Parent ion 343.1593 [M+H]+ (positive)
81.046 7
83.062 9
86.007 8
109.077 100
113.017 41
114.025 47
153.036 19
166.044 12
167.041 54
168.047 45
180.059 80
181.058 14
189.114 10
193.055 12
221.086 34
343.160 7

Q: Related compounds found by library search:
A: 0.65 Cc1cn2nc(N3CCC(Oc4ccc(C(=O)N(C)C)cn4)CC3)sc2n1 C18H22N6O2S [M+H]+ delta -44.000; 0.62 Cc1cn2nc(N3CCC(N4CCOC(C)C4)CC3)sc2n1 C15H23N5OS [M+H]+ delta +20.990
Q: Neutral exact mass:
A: 342.1514
Q: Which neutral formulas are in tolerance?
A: C12H21F3N4O4 (+1.6 ppm), C18H22N4OS (+1.7 ppm), C14H27FO6S (+2.3 ppm), C15H28F2O2S2 (+6.3 ppm), C13H28FN2O3PS (-6.4 ppm); 53 CHNOPSFCl formulas within 10 ppm
Q: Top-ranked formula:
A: C18H22N4OS
Q: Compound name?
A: 4-(2,6-dimethylphenoxy)-1-{6-methylimidazo[2,1-b][1,3,4]thiadiazol-2-yl}piperidine
Q: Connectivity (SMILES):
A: n1c(C)cn2nc(N3CCC(Oc4c(C)cccc4C)CC3)sc12
Q: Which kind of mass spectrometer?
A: Bruker timsTOF Pro 2
Q: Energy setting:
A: 40 eV
Q: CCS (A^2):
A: 188.3
